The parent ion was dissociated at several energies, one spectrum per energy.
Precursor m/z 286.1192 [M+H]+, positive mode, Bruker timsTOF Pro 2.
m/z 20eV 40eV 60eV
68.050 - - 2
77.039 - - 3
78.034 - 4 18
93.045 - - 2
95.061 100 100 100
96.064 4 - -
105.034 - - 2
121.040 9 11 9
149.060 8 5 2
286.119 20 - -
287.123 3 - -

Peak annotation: 121.040 C6H5N2O+, 95.061 C5H7N2+, 78.034 C5H4N+. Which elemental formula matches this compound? C15H15N3O3. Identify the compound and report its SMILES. O=C(NCc1cccc2c1OCCO2)Nc1ccncc1.
